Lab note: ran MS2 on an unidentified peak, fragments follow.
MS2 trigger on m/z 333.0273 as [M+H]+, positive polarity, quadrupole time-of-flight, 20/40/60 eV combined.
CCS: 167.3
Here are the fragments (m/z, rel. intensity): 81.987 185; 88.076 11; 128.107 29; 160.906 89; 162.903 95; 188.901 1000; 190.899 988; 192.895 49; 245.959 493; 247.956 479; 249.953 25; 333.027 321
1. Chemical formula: C12H17BrN2O2S
2. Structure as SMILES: CC(CNC(=O)c1csc(Br)c1)N1CCOCC1
3. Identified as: 5-bromo-N-[2-(morpholin-4-yl)propyl]thiophene-3-carboxamide
